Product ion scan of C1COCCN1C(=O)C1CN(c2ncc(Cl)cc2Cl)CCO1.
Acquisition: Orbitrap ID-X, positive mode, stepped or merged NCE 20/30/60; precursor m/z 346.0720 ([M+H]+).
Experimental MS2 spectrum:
strong (>30%): 231.0088 [C9H9Cl2N2O+] 346.0719 [C14H18Cl2N3O3+]
medium (5-30%): 174.9825 [C6H5Cl2N2+] 186.9825 [C7H5Cl2N2+] 188.9982 [C7H7Cl2N2+] 202.9776 [C7H5Cl2N2O+] 203.0138 [C8H9Cl2N2+] 259.0036 [C10H9Cl2N2O2+]
